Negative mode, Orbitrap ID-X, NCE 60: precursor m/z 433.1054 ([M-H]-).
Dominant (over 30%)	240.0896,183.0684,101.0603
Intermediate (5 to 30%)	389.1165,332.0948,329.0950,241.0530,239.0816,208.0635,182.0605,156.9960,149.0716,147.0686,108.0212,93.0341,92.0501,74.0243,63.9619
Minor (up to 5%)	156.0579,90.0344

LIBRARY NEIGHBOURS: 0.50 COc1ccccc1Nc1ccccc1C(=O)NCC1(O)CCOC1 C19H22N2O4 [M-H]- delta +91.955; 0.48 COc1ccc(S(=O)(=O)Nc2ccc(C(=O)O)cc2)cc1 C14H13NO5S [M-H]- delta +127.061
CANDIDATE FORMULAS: C12H23FN4O10S (+1.8 ppm), C23H18N2O7 (+2.9 ppm), C22H19N4O4P (-4.0 ppm), C20H22N2O7S (-4.8 ppm), C13H24F2N4O6S2 (+4.9 ppm); 143 CHNOPSFCl formulas within 5 ppm
FORMULA: C20H22N2O7S
FRAGMENTS: 389.1165 C19H21N2O5S-, 329.0950 C17H17N2O3S-, 156.9960 C6H5O3S-, 149.0716 C8H9N2O-, 101.0603 C5H9O2-, 93.0341 C6H5O-, 92.0501 C6H6N-, 74.0243 C2H4NO2-
NEUTRAL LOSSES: CO2 (carbon dioxide) to 389.1165
DIAGNOSTIC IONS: 74.0243 = glycinate
CLASS: Benzenoids > Benzene and substituted derivatives > Benzoic acids and derivatives
SMILES: CC(C)(C)C(=O)Oc1ccc(S(=O)(=O)Nc2ccccc2C(=O)NCC(=O)O)cc1
NAME: Sivelestat
